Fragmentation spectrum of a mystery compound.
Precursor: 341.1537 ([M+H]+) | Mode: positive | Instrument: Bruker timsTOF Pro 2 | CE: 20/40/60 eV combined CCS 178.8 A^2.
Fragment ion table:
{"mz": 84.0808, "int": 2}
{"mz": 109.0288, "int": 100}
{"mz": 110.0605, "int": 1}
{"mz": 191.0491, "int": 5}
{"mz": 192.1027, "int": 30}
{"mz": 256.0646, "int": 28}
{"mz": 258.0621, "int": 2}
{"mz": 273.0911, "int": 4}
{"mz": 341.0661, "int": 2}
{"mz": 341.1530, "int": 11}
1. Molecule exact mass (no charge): 340.1457
2. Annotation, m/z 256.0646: C11H14NO4S+
3. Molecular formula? C16H24N2O4S
4. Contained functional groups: amide, sulfonamide, piperidine, furan
5. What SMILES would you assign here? Cc1ccc(C(=O)N2CCCC(S(=O)(=O)NC3CCCC3)C2)o1
